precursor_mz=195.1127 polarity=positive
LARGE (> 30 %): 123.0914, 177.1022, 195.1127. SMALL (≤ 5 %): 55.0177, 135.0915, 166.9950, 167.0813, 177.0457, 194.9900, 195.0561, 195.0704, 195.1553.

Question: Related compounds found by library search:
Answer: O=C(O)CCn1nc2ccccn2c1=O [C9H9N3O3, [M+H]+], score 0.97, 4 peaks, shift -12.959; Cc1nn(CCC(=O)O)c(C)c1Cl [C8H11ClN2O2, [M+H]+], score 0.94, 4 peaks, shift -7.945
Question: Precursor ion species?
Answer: [M+H]+
Question: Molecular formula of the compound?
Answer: C10H14N2O2
Question: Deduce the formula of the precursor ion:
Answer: C10H15N2O2+
Question: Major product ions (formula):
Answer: 177.1022 C10H13N2O+; 123.0914 C7H11N2+
Question: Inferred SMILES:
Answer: O=C(O)CCn1ncc2c1CCCC2
Question: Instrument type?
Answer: Orbitrap ID-X
Question: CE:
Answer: NCE 20%
